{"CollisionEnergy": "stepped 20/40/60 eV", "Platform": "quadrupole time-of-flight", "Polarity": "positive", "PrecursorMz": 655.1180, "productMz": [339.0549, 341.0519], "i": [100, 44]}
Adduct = [2M+Na]+
Formula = C13H17ClN2O3S
